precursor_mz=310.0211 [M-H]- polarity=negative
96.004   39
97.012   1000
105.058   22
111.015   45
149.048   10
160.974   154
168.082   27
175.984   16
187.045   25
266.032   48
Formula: C13H13NO4S2
Fragments: 266.032 C12H12NO2S2-, 160.974 C5H5O2S2-, 97.012 C5H5S-, 96.004 C5H4S-
Name: 3-methyl-2-(5-methylthiophene-2-sulfonamido)benzoic acid
Smiles: Cc1ccc(S(=O)(=O)Nc2c(C)cccc2C(=O)O)s1
Instrument: Bruker timsTOF Pro 2
Collision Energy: 40 eV
Ccs: 161.4
